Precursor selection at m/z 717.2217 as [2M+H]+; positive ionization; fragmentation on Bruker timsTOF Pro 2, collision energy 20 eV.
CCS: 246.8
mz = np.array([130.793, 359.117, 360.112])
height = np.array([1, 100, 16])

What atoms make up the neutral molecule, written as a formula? C19H19ClN2O3.
